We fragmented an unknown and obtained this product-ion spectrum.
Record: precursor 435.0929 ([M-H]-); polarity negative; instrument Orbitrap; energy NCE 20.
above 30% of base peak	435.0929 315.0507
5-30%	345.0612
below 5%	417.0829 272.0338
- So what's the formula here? C20H20O11
- Which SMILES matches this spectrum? COc1cc2c(=O)c3c(O)c(C4OC(CO)C(O)C(O)C4O)c(O)cc3oc2cc1O
- Name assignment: 7-O-Methylmangiferin
- Found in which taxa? Polygala sibirica, Polygala tenuifolia
